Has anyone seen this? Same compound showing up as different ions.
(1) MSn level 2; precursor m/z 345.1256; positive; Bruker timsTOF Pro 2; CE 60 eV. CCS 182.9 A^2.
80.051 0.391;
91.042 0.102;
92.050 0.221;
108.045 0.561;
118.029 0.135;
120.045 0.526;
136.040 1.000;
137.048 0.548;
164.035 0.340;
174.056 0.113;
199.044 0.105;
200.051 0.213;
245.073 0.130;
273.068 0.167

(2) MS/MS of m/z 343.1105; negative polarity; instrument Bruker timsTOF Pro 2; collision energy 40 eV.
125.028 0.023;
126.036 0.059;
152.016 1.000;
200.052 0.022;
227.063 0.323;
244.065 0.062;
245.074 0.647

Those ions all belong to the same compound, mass 344.1183 from 345.1256 as [M+H]+, 344.1178 from 343.1105 as [M-H]-.
Which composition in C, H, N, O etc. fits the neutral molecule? C18H17FN2O4. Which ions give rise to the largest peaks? from the [M-H]- precursor, 245.074 C13H10FN2O2-, 244.065 C13H9FN2O2-, 227.063 C13H8FN2O-, 152.016 C7H3FNO2-, 126.036 C6H5FNO-. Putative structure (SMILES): Cc1ncc(C(=O)O)cc1C(=O)Nc1cc(F)ccc1OCC1CC1.
